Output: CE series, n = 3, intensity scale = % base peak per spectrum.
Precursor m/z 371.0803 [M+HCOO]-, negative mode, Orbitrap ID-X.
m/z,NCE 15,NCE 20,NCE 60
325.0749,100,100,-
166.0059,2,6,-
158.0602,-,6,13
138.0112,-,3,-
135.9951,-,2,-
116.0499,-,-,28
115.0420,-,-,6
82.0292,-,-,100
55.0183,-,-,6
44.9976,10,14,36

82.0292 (C4H4NO-) becomes the base peak at high energy, while 325.0749 (C18H14ClN2O2-) holds that role at low energy.
FRAGMENTS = 325.0749 C18H14ClN2O2-, 116.0499 C8H6N-, 82.0292 C4H4NO-
FORMULA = C18H15ClN2O2
SMILES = Cc1onc(-c2ccccc2)c1C(=O)NCc1ccc(Cl)cc1
